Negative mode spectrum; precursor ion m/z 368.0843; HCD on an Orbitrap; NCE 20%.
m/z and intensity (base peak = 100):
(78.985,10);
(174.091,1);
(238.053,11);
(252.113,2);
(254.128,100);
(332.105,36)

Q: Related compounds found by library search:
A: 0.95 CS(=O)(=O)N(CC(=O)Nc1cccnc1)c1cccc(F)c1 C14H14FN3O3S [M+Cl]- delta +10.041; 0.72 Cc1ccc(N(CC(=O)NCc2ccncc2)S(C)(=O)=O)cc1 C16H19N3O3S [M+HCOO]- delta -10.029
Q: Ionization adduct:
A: [M+Cl]-
Q: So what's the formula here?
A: C16H19N3O3S
Q: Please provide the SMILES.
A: Cc1ccc(C)c(N(CC(=O)Nc2cccnc2)S(C)(=O)=O)c1
